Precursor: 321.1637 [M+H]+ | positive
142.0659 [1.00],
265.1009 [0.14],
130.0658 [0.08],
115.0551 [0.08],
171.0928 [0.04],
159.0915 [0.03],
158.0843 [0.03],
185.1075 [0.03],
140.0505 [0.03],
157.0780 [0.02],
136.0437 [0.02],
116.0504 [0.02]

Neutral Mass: 320.1558
Formula: C17H24N2O2S
Fragments: 265.1009 C13H17N2O2S+, 171.0928 C11H11N2+, 159.0915 C10H11N2+, 158.0843 C10H10N2+, 142.0659 C10H8N+, 130.0658 C9H8N+
Smiles: CC(C)(C)N(CCS(C)(=O)=O)Cc1ccc2ccccc2n1
Instrument: Bruker timsTOF Pro 2
Collision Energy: 40 eV
Ccs: 169.9
